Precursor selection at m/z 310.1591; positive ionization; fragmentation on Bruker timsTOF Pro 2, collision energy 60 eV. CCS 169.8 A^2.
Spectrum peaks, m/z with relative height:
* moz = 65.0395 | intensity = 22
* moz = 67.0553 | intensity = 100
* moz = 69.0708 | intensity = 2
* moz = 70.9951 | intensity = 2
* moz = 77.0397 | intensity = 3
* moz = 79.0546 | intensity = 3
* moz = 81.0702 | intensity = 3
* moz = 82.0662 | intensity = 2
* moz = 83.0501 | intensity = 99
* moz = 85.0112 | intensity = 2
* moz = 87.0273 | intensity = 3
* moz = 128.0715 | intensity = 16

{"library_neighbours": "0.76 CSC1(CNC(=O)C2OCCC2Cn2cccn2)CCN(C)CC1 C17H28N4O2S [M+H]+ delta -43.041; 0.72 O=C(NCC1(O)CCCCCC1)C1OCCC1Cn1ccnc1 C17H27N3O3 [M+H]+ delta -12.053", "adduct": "[M+H]+", "candidate_formulas": "C10H18F3N7O (-2.2 ppm), C15H23N3O2S (+2.3 ppm), C12H21F6NO (-2.9 ppm); 25 CHNOPSFCl formulas within 10 ppm", "formula": "C15H23N3O2S", "precursor_ion": "C15H24N3O2S+", "smiles": "CSC1(CNC(=O)C2OCCC2Cn2cccn2)CCC1"}
